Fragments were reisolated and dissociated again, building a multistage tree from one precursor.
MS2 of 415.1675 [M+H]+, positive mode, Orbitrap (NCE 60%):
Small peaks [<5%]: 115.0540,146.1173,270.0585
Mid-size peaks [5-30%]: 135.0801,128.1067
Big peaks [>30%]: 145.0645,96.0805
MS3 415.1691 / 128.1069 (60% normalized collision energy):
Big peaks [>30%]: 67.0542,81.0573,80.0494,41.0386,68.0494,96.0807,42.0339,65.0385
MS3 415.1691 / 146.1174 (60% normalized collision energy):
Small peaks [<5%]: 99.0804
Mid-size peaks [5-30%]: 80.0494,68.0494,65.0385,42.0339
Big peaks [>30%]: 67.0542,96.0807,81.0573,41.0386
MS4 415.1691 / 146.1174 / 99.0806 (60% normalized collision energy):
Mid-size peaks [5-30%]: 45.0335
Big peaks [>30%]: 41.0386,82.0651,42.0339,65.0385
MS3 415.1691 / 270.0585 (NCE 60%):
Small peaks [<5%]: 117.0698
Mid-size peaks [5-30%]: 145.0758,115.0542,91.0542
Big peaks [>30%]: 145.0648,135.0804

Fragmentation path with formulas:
C22H27N2O4S+, minus C15H13NO3S gives C7H14NO+
C22H27N2O4S+, minus C15H11NO2S gives C7H16NO2+, minus CH5NO gives C6H11O+
C22H27N2O4S+, minus C7H15NO2 gives C15H12NO2S+
{"formula": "C22H26N2O4S", "smiles": "O(C)CC1(O)CCN(C(=O)c2ccsc2NC(=O)c2ccc3c(c2)CCC3)CC1"}
